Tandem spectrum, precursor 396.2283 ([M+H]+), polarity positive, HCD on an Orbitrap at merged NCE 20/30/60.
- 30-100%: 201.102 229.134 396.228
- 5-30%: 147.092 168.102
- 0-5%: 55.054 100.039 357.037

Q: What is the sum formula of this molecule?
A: C23H29N3O3
Q: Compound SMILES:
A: O=C(NC1CCCC1)C1CC(=O)N(c2ccc3c(c2)CCN3C(=O)C2CCC2)C1
